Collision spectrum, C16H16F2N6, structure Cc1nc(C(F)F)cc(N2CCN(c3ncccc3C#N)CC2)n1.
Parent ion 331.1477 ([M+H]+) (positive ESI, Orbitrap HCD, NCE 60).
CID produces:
mass 172.087; intensity 100
mass 186.084; intensity 66
mass 146.071; intensity 38
mass 125.051; intensity 31
mass 145.057; intensity 20
mass 184.088; intensity 14
mass 159.073; intensity 14
mass 139.066; intensity 12
